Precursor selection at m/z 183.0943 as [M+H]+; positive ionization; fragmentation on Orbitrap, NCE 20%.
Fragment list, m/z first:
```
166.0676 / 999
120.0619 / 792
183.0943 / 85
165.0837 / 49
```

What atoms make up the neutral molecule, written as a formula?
C6H12F2N2O2
SMILES:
NCCCC(N)(C(=O)O)C(F)F
Name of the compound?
Eflornithine
